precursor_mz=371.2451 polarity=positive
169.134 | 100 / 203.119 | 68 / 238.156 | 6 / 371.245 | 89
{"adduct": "[M+H]+", "candidate_formulas": "C18H31FN4O3 (-0.5 ppm), C21H30N4O2 (+2.6 ppm), C17H35FO7 (+3.1 ppm), C13H35ClN8S (-4.2 ppm); 36 CHNOPSFCl formulas within 10 ppm", "formula": "C21H30N4O2", "fragments": "238.156 C12H20N3O2+; 203.119 C12H15N2O+; 169.134 C9H17N2O+", "smiles": "O=C(NCCN1CCc2ccccc2C1)N1CCC(N2CCCC2=O)CC1", "instrument": "Bruker timsTOF Pro 2", "collision_energy": "20 eV", "ccs": "185.1"}
